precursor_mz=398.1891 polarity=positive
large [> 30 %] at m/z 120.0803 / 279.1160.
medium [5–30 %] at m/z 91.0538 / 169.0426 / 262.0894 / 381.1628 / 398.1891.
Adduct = [M+H]+
Candidate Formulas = C22H27N3O2S (-1.4 ppm), C13H29FN7O2PS (-1.7 ppm), C20H26F3N3S (+4.7 ppm); 44 CHNOPSFCl formulas within 5 ppm
Formula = C22H27N3O2S
Fragments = 279.1160 C14H19N2O2S+; 120.0803 C8H10N+; 91.0538 C7H7+
Smiles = NC(=O)c1c(NC(=O)C2CCCCC2)sc2c1CCN(Cc1ccccc1)C2
Instrument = Orbitrap ID-X
Collision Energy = NCE 20
